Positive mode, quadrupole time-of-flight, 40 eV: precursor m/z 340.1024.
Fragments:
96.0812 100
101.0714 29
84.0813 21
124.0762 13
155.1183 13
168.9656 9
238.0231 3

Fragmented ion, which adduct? [M+H]+. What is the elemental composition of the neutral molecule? C15H22BrN3O. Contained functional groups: amide, secondary amine, tertiary amine, benzene ring, piperidine, aryl bromide. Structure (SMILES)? CNC(=O)CN1CCC(NCc2ccccc2Br)CC1.
